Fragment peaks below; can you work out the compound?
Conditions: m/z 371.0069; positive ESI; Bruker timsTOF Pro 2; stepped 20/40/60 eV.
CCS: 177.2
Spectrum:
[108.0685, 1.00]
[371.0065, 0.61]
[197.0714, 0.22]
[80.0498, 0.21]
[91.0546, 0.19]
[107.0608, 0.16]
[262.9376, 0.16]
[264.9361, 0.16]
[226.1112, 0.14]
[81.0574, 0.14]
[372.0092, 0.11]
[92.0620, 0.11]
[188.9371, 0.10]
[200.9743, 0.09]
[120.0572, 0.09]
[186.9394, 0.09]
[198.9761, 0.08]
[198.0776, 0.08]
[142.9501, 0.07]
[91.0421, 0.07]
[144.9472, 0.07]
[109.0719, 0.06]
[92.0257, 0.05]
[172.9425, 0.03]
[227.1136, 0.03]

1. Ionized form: [M+H]+
2. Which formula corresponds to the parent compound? C14H15BrN2O3S
3. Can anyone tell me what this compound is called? 4-bromo-3-ethoxy-N-(3-methylpyridin-2-yl)benzene-1-sulfonamide
4. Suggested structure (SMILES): O(CC)c1cc(S(=O)(=O)Nc2ncccc2C)ccc1Br
